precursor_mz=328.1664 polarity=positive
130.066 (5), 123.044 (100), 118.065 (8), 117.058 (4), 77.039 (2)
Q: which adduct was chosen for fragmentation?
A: [M+H]+
Q: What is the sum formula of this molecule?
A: C18H21N3O3
Q: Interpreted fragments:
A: 130.066 C9H8N+, 123.044 C7H7O2+, 118.065 C8H8N+, 117.058 C8H7N+
Q: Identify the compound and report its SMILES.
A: c1(C2C(CNC(=O)c3oc(C)cc3C)CC(=O)N2C)cccnc1
Q: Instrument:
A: Bruker timsTOF Pro 2
Q: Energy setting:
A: 60 eV
Q: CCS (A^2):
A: 185.9
